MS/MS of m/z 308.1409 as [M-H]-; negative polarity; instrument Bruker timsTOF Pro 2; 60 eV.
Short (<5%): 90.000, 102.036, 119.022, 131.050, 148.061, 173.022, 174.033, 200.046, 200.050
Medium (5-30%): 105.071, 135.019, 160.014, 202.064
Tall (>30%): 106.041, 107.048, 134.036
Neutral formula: C18H19N3O2. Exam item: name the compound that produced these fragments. N-{5-[2-(2-methylphenyl)acetamido]pyridin-2-yl}cyclopropanecarboxamide. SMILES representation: Cc1ccccc1CC(=O)Nc1ccc(NC(=O)C2CC2)nc1.
